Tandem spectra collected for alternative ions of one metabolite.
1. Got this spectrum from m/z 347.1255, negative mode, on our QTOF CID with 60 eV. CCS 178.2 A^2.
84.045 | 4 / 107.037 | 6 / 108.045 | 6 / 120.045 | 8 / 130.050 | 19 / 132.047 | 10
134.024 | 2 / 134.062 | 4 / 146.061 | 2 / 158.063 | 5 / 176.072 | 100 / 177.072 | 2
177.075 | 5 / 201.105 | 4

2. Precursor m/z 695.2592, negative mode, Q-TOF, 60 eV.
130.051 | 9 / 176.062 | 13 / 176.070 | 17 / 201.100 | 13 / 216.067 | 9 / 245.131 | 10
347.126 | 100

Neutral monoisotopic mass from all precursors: 348.1328 from 347.1255 as [M-H]-; 348.1332 from 695.2592 as [2M-H]-.
FORMULA: C17H20N2O6
FRAGMENTS: from the [M-H]- precursor, 176.072 C10H10NO2-, 132.047 C8H6NO-, 130.050 C5H8NO3-, 120.045 C7H6NO-, 107.037 C6H5NO-
SMILES: O=C(O)C1CN(C(=O)COc2cccc(N3CCCC3=O)c2)CCO1
